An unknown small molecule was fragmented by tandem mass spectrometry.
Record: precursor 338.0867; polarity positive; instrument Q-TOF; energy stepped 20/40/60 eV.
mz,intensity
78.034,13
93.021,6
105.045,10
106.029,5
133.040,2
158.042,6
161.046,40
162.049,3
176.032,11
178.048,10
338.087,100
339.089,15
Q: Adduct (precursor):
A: [M+H]+
Q: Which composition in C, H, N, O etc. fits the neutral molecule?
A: C14H10F3N5O2
Q: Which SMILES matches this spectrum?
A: O=C(Nc1ccc2[nH]nnc2c1)c1cccc(OCC(F)(F)F)n1
